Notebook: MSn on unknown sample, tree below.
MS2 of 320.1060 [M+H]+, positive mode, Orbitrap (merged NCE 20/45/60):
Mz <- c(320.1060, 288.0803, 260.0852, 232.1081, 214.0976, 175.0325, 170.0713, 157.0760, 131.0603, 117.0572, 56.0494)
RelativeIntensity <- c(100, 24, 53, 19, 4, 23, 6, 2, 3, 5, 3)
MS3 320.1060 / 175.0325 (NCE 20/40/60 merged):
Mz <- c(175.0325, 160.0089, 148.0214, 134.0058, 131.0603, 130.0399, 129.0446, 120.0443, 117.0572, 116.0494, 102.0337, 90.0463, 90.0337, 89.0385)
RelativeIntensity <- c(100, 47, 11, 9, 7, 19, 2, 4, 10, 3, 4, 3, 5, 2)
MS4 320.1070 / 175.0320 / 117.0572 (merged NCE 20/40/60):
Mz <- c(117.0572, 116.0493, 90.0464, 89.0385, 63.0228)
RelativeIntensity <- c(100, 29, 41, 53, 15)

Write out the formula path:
C15H18N3O3S+, minus C6H11NO3 gives C9H7N2S+
{"formula": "C15H17N3O3S", "smiles": "COC(=O)CSc1nc(N2CCOCC2)c2ccccc2n1"}
